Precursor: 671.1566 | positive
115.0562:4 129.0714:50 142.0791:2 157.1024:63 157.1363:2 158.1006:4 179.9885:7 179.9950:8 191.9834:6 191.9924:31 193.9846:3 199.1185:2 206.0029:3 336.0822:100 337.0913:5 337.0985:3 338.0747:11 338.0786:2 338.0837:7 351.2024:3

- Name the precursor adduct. [2M+H]+
- Enter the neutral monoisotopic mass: 335.0762
- Based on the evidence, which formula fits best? C15H17N3O2S2
- Which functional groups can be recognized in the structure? sulfonamide, benzene ring, thiazole
- Annotated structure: NS(=O)(=O)c1cnc(NCC2CC23CCc2ccccc23)s1
- Which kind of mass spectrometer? Bruker timsTOF Pro 2
- Which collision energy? 20/40/60 eV combined
